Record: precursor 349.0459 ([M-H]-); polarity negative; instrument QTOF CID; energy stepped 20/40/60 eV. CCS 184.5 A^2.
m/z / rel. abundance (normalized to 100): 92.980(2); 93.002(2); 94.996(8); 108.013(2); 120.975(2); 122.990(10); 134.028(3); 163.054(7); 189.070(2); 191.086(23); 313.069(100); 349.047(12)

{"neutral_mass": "350.0526", "precursor_ion": "C13H18ClN2O3S2-", "fragments": "313.069 C13H17N2O3S2-, 191.086 C7H15N2O2S-, 163.054 C5H11N2O2S-, 134.028 C4H8NO2S-, 122.990 C6H3OS-, 94.996 C5H3S-", "neutral_losses": "ClH (hydrogen chloride) to 313.069", "formula": "C13H19ClN2O3S2", "rdbe": "5", "groups": "amide, sulfonamide, piperidine, thiophene, aryl chloride", "smiles": "CCS(=O)(=O)NC1CCN(C(=O)Cc2ccc(Cl)s2)CC1"}
